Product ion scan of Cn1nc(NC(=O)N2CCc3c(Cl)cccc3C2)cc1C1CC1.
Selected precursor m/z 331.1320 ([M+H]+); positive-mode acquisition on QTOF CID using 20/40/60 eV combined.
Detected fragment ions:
80.050: 2
103.055: 2 <C8H7+>
109.076: 2 <C6H9N2+>
115.055: 3 <C9H7+>
116.062: 4 <C9H8+>
117.058: 6 <C8H7N+>
124.051: 3 <C5H6N3O+>
132.081: 8 <C9H10N+>
133.088: 5 <C9H11N+>
136.051: 7 <C6H6N3O+>
136.087: 3 <C7H10N3+>
139.031: 11 <C8H8Cl+>
151.031: 4 <C9H8Cl+>
164.082: 100 <C8H10N3O+>
168.058: 75 <C9H11ClN+>
331.132: 71 <C17H20ClN4O+>
